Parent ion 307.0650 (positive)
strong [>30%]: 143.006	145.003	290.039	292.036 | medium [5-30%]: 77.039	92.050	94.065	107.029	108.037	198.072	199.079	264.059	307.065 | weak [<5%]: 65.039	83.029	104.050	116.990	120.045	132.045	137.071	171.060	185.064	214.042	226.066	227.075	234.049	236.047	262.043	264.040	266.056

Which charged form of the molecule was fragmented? [M+H]+. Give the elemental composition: C15H12ClFN2O2. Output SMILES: NC(=O)c1cccc(NC(=O)Cc2c(F)cccc2Cl)c1. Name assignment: 3-[2-(2-chloro-6-fluorophenyl)acetamido]benzamide. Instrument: Bruker timsTOF Pro 2. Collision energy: 20/40/60 eV combined. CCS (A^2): 173.4.
